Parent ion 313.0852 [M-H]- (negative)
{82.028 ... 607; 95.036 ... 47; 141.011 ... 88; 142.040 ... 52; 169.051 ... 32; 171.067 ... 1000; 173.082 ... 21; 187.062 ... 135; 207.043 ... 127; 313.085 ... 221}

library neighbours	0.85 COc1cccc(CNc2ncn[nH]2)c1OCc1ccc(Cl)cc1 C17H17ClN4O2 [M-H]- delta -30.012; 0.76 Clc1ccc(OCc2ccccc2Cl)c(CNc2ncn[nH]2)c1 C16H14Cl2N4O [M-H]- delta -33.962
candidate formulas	C14H19FN2OS2 (+0.6 ppm), C16H15ClN4O (-3.1 ppm), C13H18N2O5S (-3.7 ppm), C9H20ClN4O4P (+4.5 ppm); 32 CHNOPSFCl formulas within 5 ppm
formula	C16H15ClN4O
rdbe	11
groups	benzene ring, aryl chloride
name	N-{2-[(3-chlorobenzyl)oxy]benzyl}-1H-1,2,4-triazol-3-amine
smiles	Clc1cccc(COc2ccccc2CNc2ncn[nH]2)c1
instrument	Orbitrap ID-X
collision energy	merged NCE 20/30/60
